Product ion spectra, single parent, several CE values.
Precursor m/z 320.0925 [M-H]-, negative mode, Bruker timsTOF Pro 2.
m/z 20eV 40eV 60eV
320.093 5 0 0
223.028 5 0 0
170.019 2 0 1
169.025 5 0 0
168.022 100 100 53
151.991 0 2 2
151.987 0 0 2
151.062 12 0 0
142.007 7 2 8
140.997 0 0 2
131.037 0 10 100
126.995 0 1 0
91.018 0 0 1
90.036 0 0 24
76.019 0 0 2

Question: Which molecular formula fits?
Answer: C14H16ClN5O2
Question: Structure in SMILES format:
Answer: CC(C)c1nnnn1CC(=O)N1CCOc2c(Cl)cccc21
Question: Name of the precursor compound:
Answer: 1-(8-chloro-3,4-dihydro-2H-1,4-benzoxazin-4-yl)-2-[5-(propan-2-yl)-1H-1,2,3,4-tetrazol-1-yl]ethan-1-one
